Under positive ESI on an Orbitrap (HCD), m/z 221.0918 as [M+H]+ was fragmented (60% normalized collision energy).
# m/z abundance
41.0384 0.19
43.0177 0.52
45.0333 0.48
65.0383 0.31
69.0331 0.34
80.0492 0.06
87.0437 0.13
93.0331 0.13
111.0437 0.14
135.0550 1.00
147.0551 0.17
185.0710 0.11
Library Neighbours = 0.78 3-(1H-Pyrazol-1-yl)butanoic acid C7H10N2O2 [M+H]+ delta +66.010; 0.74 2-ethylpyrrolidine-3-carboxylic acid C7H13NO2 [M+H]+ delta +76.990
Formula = C11H12N2O3
Rdbe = 7
Smiles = O=C(O)CCCNc1nc2ccccc2o1
